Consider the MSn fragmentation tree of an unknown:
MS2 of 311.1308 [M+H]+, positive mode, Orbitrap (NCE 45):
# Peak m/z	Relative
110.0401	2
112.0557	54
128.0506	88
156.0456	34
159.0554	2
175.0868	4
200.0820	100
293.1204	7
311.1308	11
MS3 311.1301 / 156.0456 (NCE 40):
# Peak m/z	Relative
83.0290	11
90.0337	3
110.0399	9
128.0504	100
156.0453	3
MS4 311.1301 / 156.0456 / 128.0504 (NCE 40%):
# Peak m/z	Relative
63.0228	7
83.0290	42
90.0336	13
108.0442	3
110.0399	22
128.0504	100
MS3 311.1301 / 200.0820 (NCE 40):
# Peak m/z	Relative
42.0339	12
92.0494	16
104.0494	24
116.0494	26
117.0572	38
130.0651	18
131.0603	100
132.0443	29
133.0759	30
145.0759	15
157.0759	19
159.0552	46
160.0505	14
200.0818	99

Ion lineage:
C17H16FN4O+, minus C6H6FN gives C11H10N3O+
Formula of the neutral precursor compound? C17H15FN4O. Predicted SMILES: Cc1cc(NC(=O)c2ccc(F)c(C)n2)n(-c2ccccc2)n1.
